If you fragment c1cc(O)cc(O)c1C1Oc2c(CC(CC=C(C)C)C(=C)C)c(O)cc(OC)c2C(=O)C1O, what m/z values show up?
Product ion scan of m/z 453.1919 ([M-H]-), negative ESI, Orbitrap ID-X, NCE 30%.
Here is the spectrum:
Small: [303.1589 [C18H23O4-],435.1793 [C26H27O6-]]
Medium: [139.0399 [C7H7O3-],151.0398 [C8H7O3-],421.1635 [C25H25O6-]]
Large: [149.0242 [C8H5O3-],177.0190 [C9H5O4-],275.1640 [C17H23O3-]]
